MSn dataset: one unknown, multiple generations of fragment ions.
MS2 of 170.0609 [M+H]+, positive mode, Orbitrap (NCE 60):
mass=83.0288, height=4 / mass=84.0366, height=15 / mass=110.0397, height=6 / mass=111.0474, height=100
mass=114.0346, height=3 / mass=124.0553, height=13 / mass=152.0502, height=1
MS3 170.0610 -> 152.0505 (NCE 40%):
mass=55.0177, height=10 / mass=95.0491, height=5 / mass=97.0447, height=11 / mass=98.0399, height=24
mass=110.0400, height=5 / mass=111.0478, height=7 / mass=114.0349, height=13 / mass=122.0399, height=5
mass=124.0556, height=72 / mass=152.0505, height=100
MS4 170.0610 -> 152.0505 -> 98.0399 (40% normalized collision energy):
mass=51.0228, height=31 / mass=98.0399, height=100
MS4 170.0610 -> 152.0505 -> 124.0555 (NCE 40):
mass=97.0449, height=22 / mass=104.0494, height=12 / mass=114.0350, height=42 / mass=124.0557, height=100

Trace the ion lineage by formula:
C8H9FNO2+ -(H2O)-> C8H7FNO+ -(C3H2O)-> C5H5FN+
C8H9FNO2+ -(H2O)-> C8H7FNO+ -(CO)-> C7H7FN+
Q: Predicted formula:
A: C8H8FNO2
Q: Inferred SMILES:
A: O=C(O)CCc1cncc(F)c1
